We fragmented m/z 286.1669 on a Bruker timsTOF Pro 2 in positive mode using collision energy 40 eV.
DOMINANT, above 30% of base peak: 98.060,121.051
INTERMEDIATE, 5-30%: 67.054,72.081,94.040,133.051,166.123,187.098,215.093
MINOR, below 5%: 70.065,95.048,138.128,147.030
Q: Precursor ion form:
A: [M+H]+
Q: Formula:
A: C15H19N5O
Q: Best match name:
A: 2-{[(1S,3R)-3-(pyrrolidine-1-carbonyl)cyclopentyl]amino}pyrimidine-4-carbonitrile
Q: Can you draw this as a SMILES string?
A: N#Cc1ccnc(NC2CCC(C(=O)N3CCCC3)C2)n1
